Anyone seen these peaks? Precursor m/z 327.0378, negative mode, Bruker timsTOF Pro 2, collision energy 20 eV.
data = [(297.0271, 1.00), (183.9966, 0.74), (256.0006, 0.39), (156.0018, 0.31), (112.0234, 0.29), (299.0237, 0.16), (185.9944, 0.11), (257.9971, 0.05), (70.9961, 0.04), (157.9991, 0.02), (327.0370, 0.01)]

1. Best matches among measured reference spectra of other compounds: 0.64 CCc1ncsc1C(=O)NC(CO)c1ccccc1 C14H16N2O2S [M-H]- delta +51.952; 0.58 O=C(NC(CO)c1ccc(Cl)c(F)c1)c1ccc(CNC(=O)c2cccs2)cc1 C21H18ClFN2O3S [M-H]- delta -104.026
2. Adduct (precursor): [M-H]-
3. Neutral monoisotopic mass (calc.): 328.0449
4. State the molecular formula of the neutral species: C14H14ClFN2O2S
5. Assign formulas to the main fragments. 297.0271 C13H11ClFN2OS-; 183.9966 C8H4ClFNO-; 156.0018 C7H4ClFN-
6. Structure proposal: OCC(NC(=O)c1sc(C)nc1C)c1ccc(Cl)c(F)c1
